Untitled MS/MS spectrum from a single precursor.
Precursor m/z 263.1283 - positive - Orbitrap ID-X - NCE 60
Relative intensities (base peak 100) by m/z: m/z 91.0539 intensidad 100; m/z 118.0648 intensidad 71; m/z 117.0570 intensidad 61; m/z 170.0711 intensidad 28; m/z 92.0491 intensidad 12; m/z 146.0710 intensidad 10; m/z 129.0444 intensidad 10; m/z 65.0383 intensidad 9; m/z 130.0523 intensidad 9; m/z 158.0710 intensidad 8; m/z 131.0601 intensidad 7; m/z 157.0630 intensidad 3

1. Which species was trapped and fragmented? [M+H]+
2. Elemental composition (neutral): C16H14N4
3. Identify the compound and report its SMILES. c1cccc2ncnc(NC3CC3c3cccnc3)c12
